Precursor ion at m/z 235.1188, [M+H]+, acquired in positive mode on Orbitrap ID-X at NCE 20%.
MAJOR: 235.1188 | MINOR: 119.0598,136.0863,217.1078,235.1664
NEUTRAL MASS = 234.1117
PRECURSOR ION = C11H15N4O2+
FRAGMENTS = 217.1078 C11H13N4O+
NEUTRAL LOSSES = H2O (water) to 217.1078
FORMULA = C11H14N4O2
RDBE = 7
GROUPS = carboxylic acid, imidazole, pyrazole
SMILES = CCc1nccn1-c1c(C(=O)O)c(C)nn1C
